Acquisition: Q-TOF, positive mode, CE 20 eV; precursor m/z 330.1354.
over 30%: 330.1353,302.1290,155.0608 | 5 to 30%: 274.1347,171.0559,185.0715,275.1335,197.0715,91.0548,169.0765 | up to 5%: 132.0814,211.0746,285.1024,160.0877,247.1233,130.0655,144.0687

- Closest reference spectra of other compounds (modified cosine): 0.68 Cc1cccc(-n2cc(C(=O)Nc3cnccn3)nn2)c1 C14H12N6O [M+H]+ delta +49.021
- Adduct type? [M+H]+
- Formula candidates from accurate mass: C19H15N5O (+1.4 ppm), C16H21F2NO2S (+6.1 ppm), C13H20ClN5O3 (+8.1 ppm); 44 CHNOPSFCl formulas within 10 ppm
- Molecular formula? C19H15N5O
- Fragment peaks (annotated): 171.0559 C10H7N2O+, 155.0608 C10H7N2+, 91.0548 C7H7+
- Structure, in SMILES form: c1nccc2c(NC(=O)c3cn(Cc4ccccc4)nn3)cccc12
